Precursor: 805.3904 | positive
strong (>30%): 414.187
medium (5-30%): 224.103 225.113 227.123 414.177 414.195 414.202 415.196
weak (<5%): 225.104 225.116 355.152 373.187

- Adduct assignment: [2M+Na]+
- what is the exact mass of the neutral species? 391.2008
- Elemental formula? C22H25N5O2
- Double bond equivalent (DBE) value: 13
- Any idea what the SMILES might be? CC(=O)NC(Cc1nc(-c2ccc(N3CCCCC3)nc2)no1)c1ccccc1
- Which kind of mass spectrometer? Bruker timsTOF Pro 2
- Collision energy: 60 eV
- Collision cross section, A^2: 287.2
